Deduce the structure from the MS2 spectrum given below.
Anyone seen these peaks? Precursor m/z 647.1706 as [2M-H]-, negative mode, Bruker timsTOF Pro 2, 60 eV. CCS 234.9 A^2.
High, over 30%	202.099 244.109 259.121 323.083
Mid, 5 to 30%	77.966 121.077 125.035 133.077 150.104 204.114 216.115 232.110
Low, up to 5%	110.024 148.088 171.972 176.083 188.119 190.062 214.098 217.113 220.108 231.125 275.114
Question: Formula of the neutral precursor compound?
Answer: C13H16N4O4S
Question: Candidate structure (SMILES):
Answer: NS(=O)(=O)c1cc(C(=O)N2CCCC(c3ccn[nH]3)C2)co1
